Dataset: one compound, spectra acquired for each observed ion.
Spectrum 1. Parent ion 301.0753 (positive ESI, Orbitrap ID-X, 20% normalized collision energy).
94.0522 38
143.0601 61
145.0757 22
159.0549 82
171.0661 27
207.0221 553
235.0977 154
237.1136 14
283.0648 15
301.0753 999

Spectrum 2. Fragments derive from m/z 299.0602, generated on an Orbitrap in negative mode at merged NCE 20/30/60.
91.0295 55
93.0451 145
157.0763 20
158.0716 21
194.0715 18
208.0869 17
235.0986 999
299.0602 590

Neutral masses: 300.0680 from 301.0753 as [M+H]+; 300.0675 from 299.0602 as [M-H]-.
Q: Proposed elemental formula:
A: C14H12N4O2S
Q: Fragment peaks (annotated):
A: from the [M-H]- precursor, 93.0451 C5H5N2-; 91.0295 C5H3N2-
Q: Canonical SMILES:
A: O=S(=O)(Nc1ccccn1)c1ccc(-n2cccn2)cc1
